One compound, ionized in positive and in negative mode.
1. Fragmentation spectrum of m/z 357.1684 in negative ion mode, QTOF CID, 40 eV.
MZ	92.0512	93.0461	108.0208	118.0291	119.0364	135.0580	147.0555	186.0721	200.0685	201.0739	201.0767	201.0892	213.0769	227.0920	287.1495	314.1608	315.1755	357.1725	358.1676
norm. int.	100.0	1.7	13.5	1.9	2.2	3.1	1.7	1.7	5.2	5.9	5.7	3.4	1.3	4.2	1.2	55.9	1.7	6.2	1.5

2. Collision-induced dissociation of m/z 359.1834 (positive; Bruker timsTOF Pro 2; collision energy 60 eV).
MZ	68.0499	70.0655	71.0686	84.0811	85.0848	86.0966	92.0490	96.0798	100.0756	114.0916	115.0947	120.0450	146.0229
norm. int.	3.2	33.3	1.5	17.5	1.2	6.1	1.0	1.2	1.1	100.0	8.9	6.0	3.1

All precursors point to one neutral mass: 358.1757 from 357.1684 as [M-H]-, 358.1761 from 359.1834 as [M+H]+.
{"formula": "C17H22N6O3", "fragments": "from the [M+H]+ precursor, 120.0450 C7H6NO+; 114.0916 C6H12NO+; 86.0966 C5H12N+; 84.0811 C5H10N+; 70.0655 C4H8N+", "smiles": "NC(=O)Nc1ccc(C(=O)Nc2cnn(CCN3CCOCC3)c2)cc1"}
